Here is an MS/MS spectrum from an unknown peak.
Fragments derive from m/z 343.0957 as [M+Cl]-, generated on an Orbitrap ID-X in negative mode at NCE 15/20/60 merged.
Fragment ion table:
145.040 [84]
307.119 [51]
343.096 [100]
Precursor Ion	C17H16ClN4O2-
Fragments	307.119 C17H15N4O2-; 145.040 C8H5N2O-
Formula	C17H16N4O2
Smiles	O=C(NCCCn1cnc2ccccc2c1=O)c1ccncc1
